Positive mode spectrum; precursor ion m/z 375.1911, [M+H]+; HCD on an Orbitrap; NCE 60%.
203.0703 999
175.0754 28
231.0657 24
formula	C20H26N2O5
fragments	203.0703 C12H11O3+
groups	amide, phenol, tertiary amine, benzene ring, morpholine
smiles	Cc1c(CC(=O)NCCCN2CCOCC2)c(=O)oc2c(C)c(O)ccc12
name	2-(7-hydroxy-4,8-dimethyl-2-oxo-2H-chromen-3-yl)-N-[3-(4-morpholinyl)propyl]acetamide
